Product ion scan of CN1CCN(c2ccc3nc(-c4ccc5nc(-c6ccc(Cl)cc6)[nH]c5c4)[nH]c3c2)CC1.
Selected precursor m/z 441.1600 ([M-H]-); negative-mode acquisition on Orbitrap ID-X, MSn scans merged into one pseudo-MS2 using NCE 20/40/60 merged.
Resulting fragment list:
# large, above 30% of base peak
357.0769 [C20H12ClN5-] / 370.0847 [C21H13ClN5-] / 382.0847 [C22H13ClN5-] / 441.1580 [C25H22ClN6-]
# medium, 5-30%
252.0326 / 342.0661 / 356.0812 / 381.0770 [C22H12ClN5-] / 384.1005 [C22H15ClN5-]
# small, below 5%
321.1006 [C20H11N5-] / 343.0739 / 356.0692 [C20H11ClN5-]
